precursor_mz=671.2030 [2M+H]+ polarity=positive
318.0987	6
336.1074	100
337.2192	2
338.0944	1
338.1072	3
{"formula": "C17H18FNO3S", "precursor_ion": "C34H37F2N2O6S2+", "instrument": "Bruker timsTOF Pro 2", "collision_energy": "40 eV", "ccs": "244.2"}
